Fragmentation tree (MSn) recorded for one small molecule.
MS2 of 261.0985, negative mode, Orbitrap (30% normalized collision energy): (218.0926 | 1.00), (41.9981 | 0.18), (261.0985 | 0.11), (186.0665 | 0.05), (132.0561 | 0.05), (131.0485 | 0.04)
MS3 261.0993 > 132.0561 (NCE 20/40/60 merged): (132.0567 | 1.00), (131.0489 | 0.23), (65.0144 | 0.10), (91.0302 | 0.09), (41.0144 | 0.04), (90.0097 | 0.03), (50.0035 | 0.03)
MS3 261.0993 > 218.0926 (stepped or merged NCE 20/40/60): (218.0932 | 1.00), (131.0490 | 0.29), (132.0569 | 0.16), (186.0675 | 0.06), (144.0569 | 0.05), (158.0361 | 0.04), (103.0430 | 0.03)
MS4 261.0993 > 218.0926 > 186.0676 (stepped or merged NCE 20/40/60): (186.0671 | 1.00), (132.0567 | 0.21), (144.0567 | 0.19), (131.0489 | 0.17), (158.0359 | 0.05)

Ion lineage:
C12H13N4O3- -(C5H7NO3)-> C7H6N3-
C12H13N4O3- -(CHNO)-> C11H12N3O2- -(CH4O)-> C10H8N3O-
Q: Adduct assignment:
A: [M-H]-
Q: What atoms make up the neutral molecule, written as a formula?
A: C12H14N4O3
Q: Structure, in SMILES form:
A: COCCC(=O)Nc1ccc2[nH]nc(C(N)=O)c2c1
